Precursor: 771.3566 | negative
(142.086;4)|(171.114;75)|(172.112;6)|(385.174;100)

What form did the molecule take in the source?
[2M-H]-
Chemical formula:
C19H25F3N2O3
Annotated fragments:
385.174 C19H24F3N2O3-, 172.112 C12H14N-, 171.114 C8H15N2O2-
Anyone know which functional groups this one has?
carboxylic acid; amide; tertiary amine; benzene ring; piperidine; trifluoromethyl
Write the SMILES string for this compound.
N(C)(CC(=O)O)C1CCN(C(=O)CC(C)c2ccccc2C(F)(F)F)CC1
Which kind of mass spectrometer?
Bruker timsTOF Pro 2
CE:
60 eV
Collision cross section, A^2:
266.0
